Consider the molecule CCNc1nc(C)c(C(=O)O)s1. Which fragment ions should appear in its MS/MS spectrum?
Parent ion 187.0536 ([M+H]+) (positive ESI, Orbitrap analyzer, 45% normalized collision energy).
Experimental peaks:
Product m/z	Height	assignment
159.0221	100	C5H7N2O2S+
115.0323	84	C4H7N2S+
73.0105	56
88.0214	39
158.0143	31	C5H6N2O2S+
187.0535	21	C7H11N2O2S+
112.0088	19	C4H4N2S+
141.0116	13	C5H5N2OS+
44.9793	10
114.0245	9	C4H6N2S+
130.0194	8	C4H6N2OS+
87.0135	8
60.9979	6
143.0636	6	C6H11N2S+
54.0337	6
113.0166	6	C4H5N2S+
